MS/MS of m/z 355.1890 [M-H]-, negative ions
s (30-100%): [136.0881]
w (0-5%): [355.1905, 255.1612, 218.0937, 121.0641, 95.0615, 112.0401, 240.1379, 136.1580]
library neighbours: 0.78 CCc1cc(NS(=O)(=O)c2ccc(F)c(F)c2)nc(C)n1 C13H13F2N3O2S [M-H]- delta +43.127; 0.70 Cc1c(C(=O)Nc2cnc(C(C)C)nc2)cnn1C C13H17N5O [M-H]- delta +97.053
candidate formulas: C18H24N6O2 (+0.6 ppm), C20H33ClOS (+6.2 ppm), C17H31ClF2O3 (+9.3 ppm); 48 CHNOPSFCl formulas within 10 ppm
formula: C18H24N6O2
precursor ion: C18H23N6O2-
fragments: 136.0881 C7H10N3-
groups: amide; lactam; pyrazole; pyrimidine
smiles: CCc1cc(NC(=O)C2CC(=O)N(C)C2c2cnn(C)c2C)nc(C)n1
instrument: Bruker timsTOF Pro 2
collision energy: 40 eV
ccs: 194.3
